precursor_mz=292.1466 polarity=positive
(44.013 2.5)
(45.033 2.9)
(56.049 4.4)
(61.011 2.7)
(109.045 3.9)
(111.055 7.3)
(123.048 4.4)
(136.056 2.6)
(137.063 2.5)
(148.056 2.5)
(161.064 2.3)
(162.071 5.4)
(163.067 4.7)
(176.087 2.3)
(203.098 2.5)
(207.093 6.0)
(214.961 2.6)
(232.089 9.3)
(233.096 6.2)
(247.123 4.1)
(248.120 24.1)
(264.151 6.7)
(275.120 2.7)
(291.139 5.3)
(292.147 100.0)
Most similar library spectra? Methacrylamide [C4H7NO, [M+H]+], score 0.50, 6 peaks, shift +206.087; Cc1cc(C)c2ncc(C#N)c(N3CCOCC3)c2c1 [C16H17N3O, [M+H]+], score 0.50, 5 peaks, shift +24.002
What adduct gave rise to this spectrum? [M+H]+
Computed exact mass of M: 291.1383
Composition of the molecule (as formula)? C15H18FN3O2
What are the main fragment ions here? 264.151 C14H19FN3O+; 248.120 C13H15FN3O+; 232.089 C12H11FN3O+; 207.093 C11H12FN2O+; 111.055 C5H7N2O+
Identify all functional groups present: lactam, aniline nitrogen, benzene ring, morpholine, aryl fluoride
Any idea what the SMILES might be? CC1CC(=O)NN=C1c1ccc(N2CCOCC2)c(F)c1
Which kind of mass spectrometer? Orbitrap ID-X
Which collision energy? stepped or merged NCE 20/45/60
